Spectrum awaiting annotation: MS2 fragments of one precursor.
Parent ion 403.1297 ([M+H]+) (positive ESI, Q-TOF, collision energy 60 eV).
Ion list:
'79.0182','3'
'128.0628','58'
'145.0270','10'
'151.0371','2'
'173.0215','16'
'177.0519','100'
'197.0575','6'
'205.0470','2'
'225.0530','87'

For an [M+H]+ ion, the uncharged species has mass 403.1297 - 1.0073 = 402.1224 Da.
Formula: C18H21F3N2O3S, -0.2 ppm, RDBE 8 (one of 182 candidates at 10 ppm).
Assigned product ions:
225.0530 C12H8F3O+, loss of C6H14N2O2S
197.0575 C11H8F3+, loss of C7H14N2O3S
145.0270 C7H4F3+, loss of C11H18N2O3S
Substructure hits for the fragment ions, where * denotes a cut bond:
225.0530 *Cc1ccc(-c2ccc(C(F)(F)F)cc2)o1
145.0270 *c1ccc(C(F)(F)F)cc1
It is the C18H21F3N2O3S compound drawn as CS(=O)(=O)N1CCCC(NCc2ccc(-c3ccc(C(F)(F)F)cc3)o2)C1.
